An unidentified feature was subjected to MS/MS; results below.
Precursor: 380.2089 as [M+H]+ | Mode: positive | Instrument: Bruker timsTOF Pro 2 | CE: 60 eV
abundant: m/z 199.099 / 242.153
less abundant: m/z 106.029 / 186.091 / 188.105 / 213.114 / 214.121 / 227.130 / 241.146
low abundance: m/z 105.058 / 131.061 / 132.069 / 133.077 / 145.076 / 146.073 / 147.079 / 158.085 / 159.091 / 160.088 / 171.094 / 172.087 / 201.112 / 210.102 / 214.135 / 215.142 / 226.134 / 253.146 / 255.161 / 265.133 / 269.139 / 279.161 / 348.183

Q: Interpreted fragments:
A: 348.183 C20H22N5O+; 241.146 C14H17N4+; 227.130 C13H15N4+; 213.114 C12H13N4+; 199.099 C11H11N4+; 106.029 C6H4NO+
Q: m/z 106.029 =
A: C6H4NO+
Q: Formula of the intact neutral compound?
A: C21H25N5O2
Q: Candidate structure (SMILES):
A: COC(=O)c1cc(CNc2cc(-c3nnc4n3CCCCC4)ccc2C)c[nH]1
